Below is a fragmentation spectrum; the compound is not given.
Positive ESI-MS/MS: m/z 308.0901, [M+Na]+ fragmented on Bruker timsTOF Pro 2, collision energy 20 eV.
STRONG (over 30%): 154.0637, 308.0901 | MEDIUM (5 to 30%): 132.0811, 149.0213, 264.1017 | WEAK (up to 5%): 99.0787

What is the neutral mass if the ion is [M+Na]+? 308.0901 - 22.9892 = 285.1009 Da.
A 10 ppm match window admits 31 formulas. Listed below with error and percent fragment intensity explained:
C9H15N7O2S +0.3 ppm, 100%
C13H16FNO5 -1.3 ppm, 100%
C16H15NO4 +2.7 ppm, 100%
C11H16ClN5O2 +5.7 ppm, 100%
Result: C16H15NO4 (+2.7 ppm, RDBE 10). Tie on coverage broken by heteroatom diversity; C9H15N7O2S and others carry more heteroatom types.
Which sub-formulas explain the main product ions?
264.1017 C15H15NNaO2+, loss of carbon dioxide (CO2)
154.0637 C9H9NNa+, loss of C7H6O4
132.0811 C9H10N+, loss of C7H5NaO4
These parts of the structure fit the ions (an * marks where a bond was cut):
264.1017 *C1c2ccccc2CCN1C(=O)c1coc(C)c1
154.0637 *C1c2ccccc2CCN1*
132.0811 *C1c2ccccc2CCN1*
Output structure Cc1cc(C(=O)N2CCc3ccccc3C2C(=O)O)co1, formula C16H15NO4.
